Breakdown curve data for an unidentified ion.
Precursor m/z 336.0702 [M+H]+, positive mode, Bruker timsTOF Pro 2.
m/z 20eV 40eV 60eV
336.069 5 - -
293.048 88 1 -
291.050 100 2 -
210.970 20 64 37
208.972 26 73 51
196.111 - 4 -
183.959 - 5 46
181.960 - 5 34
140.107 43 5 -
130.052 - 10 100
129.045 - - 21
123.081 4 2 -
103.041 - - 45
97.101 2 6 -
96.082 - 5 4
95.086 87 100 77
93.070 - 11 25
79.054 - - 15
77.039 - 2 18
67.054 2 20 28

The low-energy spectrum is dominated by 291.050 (C14H16BrN2+), the high-energy spectrum by 130.052 (C8H6N2+).
FRAGMENTS	291.050 C14H16BrN2+, 208.972 C8H6BrN2+, 181.960 C7H5BrN+, 140.107 C8H14NO+, 130.052 C8H6N2+, 129.045 C8H5N2+, 103.041 C7H5N+, 95.086 C7H11+
FORMULA	C15H18BrN3O
SMILES	C1(CNc2ccc(Br)cc2C#N)CCC(C(N)=O)CC1
